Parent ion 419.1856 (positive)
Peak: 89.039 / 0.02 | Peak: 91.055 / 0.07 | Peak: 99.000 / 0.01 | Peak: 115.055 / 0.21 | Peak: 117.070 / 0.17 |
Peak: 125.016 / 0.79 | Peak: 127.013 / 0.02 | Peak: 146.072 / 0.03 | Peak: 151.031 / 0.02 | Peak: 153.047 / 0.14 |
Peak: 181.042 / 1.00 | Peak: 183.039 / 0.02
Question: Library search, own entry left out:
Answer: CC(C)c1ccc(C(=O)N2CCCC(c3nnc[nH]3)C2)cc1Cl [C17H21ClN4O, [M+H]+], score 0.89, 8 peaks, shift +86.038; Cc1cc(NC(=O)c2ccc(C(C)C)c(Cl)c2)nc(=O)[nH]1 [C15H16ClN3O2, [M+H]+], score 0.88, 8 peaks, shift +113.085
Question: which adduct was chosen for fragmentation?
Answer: [M+H]+
Question: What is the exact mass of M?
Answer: 418.1772
Question: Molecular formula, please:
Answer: C21H27ClN4O3
Question: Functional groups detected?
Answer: amide; methoxy; benzene ring; piperidine; pyrazole; aryl chloride
Question: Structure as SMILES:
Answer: CCCc1cc(C(=O)N2CCCC(c3n[nH]cc3NC(=O)COC)C2)ccc1Cl
Question: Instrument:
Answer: Bruker timsTOF Pro 2
Question: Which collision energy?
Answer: 60 eV
Question: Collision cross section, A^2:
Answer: 202.9
